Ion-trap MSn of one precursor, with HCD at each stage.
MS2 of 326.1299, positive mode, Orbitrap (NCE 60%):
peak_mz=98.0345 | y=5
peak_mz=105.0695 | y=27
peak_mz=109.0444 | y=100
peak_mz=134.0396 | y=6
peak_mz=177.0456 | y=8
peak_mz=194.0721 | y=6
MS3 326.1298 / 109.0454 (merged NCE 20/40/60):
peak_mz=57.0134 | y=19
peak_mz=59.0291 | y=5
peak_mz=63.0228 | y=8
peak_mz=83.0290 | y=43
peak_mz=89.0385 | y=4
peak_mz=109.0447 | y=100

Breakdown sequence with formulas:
C18H17FN3O2+, minus C11H11N3O2 gives C7H6F+
Adduct	[M+H]+
Formula	C18H16FN3O2
Smiles	C(c1ccc(F)cc1)c1nnc(NC(=O)Cc2ccc(C)cc2)o1
